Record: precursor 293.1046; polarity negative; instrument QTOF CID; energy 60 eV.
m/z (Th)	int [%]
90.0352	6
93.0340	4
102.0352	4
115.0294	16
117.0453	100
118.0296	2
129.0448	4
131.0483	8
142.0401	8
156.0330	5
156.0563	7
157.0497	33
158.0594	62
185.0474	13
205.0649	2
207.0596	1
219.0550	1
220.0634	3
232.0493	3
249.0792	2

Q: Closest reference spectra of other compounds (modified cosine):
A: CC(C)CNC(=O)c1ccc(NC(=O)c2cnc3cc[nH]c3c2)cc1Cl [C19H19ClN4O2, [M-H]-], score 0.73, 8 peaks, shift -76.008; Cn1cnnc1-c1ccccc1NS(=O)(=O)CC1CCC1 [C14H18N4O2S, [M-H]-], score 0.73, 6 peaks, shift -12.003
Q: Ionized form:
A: [M-H]-
Q: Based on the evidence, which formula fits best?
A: C16H14N4O2
Q: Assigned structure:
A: c1(NC(=O)c2ccccc2OC)ccccc1-c1nnc[nH]1
